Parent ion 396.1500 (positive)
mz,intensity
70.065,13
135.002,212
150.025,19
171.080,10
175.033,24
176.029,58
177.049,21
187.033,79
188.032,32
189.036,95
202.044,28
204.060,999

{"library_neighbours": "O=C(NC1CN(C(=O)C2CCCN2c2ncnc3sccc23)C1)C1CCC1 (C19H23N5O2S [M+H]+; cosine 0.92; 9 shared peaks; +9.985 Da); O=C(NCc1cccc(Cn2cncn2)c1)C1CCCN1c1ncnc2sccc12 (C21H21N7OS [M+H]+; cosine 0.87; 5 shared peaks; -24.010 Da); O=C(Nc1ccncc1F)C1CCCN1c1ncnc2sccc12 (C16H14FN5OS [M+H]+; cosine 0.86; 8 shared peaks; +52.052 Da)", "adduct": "[M+H]+", "formula": "C20H21N5O2S", "fragments": "204.060 C10H10N3S+; 187.033 C10H7N2S+; 135.002 C6H3N2S+", "smiles": "CC(=O)Nc1ccc(C)c(NC(=O)C2CCCN2c2ncnc3sccc23)c1", "instrument": "Bruker timsTOF Pro 2", "collision_energy": "60 eV", "ccs": "190.1"}
